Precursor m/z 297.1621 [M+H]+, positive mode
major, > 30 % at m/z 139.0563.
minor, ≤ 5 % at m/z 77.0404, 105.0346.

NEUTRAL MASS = 296.1536
FORMULA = C15H21FN2O3
FRAGMENTS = 139.0563 C8H8FO+
SMILES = COc1ccc(CNCC2(C(N)=O)CCOCC2)cc1F
INSTRUMENT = Bruker timsTOF Pro 2
COLLISION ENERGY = 40 eV
